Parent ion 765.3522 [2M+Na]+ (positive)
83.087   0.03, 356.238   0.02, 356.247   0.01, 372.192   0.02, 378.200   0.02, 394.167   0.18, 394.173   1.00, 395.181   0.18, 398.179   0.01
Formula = C18H24F3N3O2
Smiles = O=C(CN1CCN(Cc2cccc(C(F)(F)F)c2)CC1)N1CCOCC1
Instrument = Bruker timsTOF Pro 2
Collision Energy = 40 eV
Ccs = 264.4
